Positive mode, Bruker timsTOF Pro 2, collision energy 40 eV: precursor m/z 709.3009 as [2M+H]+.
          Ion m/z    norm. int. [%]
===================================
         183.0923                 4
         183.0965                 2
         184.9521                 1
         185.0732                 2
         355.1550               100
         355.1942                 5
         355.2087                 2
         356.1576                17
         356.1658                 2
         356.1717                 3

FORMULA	C22H18N4O
SMILES	O=C(c1nccc2ccccc12)N1CCc2c(cnn2-c2ccccc2)C1
